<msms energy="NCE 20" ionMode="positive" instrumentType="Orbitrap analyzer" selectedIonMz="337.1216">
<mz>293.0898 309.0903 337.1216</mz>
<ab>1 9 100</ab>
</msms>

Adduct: [M+H]+
Neutral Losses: C2H4 (ethylene) to 309.0903
Formula: C16H20N2O4S
Smiles: CCOC(=O)c1sc(=Nc2ccc(OC)cc2)n(CCO)c1C
